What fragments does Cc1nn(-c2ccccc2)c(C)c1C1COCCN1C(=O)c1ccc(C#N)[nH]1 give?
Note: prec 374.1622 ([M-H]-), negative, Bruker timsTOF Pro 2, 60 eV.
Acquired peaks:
>30% at m/z 91.0293 [C5H3N2-], 90.0215 [C5H2N2-].
5-30% at m/z 89.0136 [C5HN2-], 116.0246 [C6H2N3-], 104.0364 [C6H4N2-], 119.0609 [C7H7N2-].
<5% at m/z 160.0509 [C8H6N3O-], 118.0168.
CCS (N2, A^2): 196.1
